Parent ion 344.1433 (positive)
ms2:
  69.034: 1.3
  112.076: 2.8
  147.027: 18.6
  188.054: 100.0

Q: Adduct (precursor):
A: [M+H]+
Q: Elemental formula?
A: C18H21N3O2S
Q: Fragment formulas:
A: 188.054 C11H10NS+
Q: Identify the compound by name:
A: (2S,4S)-4-methyl-N-{[3-(2-methyl-1,3-thiazol-4-yl)phenyl]methyl}-6-oxopiperidine-2-carboxamide
Q: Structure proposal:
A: Cc1nc(-c2cccc(CNC(=O)C3CC(C)CC(=O)N3)c2)cs1
Q: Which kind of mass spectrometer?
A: Bruker timsTOF Pro 2
Q: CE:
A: 40 eV
Q: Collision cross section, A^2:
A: 177.1
